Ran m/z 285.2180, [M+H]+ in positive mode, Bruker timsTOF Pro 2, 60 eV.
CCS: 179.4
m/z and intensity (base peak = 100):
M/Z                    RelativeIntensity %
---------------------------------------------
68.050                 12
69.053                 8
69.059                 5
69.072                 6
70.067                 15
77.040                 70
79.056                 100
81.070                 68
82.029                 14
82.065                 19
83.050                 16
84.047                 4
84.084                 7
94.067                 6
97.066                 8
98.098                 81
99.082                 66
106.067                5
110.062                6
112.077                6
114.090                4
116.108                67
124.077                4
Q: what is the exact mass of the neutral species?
284.2100
PRECURSOR_FORMULA:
C15H29N2O3+
Peak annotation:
116.108 C6H14NO+, 98.098 C6H12N+, 81.070 C6H9+, 79.056 C6H7+, 77.040 C6H5+
Interpret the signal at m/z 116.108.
C6H14NO+
Q: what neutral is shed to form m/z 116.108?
C9H15NO2
Which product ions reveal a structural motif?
70.067 = pyrrolinium (proline/pyrrolidine immonium)
Best-fit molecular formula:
C15H28N2O3
DBE:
3
Groups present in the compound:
alcohol, urea, pyrrolidine
Annotation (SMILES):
CC(C)(C)OC1CC(NC(=O)N2CCC(CCO)C2)C1
